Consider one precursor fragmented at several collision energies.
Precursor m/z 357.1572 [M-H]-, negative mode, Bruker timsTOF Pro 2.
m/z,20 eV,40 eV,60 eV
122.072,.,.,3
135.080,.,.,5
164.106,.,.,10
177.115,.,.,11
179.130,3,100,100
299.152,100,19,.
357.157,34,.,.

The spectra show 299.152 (C16H19N4O2-) as the strongest signal at low energy, with 179.130 (C9H15N4-) taking its place at high energy.
FRAGMENTS: 299.152 C16H19N4O2-; 179.130 C9H15N4-; 177.115 C9H13N4-; 164.106 C10H14NO-
FORMULA: C18H22N4O4
SMILES: CCc1nc(C2CCN(C(=O)c3ccc(OCC(=O)O)cc3)CC2)n[nH]1
